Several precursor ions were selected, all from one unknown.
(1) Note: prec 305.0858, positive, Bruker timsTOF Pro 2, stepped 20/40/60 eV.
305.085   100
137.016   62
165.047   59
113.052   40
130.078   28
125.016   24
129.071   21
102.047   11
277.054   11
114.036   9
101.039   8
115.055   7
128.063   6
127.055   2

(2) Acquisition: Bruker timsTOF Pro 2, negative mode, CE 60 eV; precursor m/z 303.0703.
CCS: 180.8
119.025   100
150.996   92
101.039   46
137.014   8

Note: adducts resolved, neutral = 304.0785 from 305.0858 as [M+H]+, 304.0776 from 303.0703 as [M-H]-.
Formula: C16H14ClFN2O
Fragments: from the [M+H]+ precursor, 277.054 C14H11ClFN2O+; 128.063 C10H8+; 113.052 C5H6FN2+
Smiles: C1(C(=O)Nc2ccncc2F)(c2ccc(Cl)cc2)CCC1
